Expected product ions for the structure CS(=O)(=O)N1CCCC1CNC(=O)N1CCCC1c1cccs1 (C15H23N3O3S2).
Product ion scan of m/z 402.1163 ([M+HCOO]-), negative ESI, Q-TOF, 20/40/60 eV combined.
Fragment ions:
356.1103 100
345.0831 79
152.0531 68
281.1235 15
278.1305 7
187.0987 6
211.0918 5
357.0961 5
159.0821 4
222.0559 4
281.1157 3
253.0947 3
111.0280 3
223.0761 3
186.0872 3
